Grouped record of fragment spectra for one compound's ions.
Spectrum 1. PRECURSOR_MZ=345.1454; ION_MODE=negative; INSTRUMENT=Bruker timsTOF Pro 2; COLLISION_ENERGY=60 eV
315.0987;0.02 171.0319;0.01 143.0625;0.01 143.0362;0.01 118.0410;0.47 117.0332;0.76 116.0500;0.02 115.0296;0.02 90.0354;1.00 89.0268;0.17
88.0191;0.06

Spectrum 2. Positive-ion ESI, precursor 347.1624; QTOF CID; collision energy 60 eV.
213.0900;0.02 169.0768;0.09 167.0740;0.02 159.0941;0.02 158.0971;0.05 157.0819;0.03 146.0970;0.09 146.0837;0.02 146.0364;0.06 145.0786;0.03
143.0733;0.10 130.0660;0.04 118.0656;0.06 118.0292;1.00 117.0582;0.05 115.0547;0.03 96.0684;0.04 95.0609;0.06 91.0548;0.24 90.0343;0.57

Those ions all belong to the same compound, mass 346.1527 from 345.1454 as [M-H]-, 346.1551 from 347.1624 as [M+H]+.
1. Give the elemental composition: C19H18N6O
2. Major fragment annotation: from the [M-H]- precursor, 118.0410 C6H4N3-
3. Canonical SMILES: CCc1c(NC(=O)c2ccc3[nH]nnc3c2)cnn1-c1ccccc1C
